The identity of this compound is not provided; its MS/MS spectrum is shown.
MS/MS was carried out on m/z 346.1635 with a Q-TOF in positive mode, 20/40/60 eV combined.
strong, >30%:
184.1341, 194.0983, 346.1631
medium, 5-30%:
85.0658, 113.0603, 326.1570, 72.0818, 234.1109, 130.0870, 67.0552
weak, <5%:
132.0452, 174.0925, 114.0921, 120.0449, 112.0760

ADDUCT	[M+H]+
FORMULA	C17H22F3NO3
SMILES	CCC(CNC(=O)C1CCOCC1)Oc1ccccc1C(F)(F)F
